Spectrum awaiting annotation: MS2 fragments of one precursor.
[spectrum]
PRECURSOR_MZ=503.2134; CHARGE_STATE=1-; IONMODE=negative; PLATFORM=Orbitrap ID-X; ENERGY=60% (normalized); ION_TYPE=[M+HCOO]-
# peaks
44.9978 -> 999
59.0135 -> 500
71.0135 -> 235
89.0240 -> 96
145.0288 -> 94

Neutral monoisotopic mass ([M+HCOO]-): 503.2134 - 44.9982 = 458.2152 Da
Of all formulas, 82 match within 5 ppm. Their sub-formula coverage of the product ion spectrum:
C22H34O10 0.0 ppm, 100%
C18H30F4N4O5 -0.1 ppm, 100%
C23H38O5S2 -1.9 ppm, 100%
C28H36Cl2O +1.9 ppm, 100%
Candidate C22H34O10 preferred (0.0 ppm, RDBE 6); candidates such as C23H38O5S2 achieve the same coverage only with more heteroatom kinds.
Top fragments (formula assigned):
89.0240 C3H5O3-, loss of C20H30O9
71.0135 C3H3O2-, loss of C20H32O10
59.0135 C2H3O2-, loss of C21H32O10; acetate or sugar cross-ring ion
44.9978 CHO2-, loss of C22H34O10
Result: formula C22H34O10, SMILES C=C(C(=O)OC)C1CCC2(C)C(OC3OC(CO)C(O)C(O)C3O)CC(=O)C(C)C2C1O
Class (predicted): Lipids and lipid-like molecules > Prenol lipids
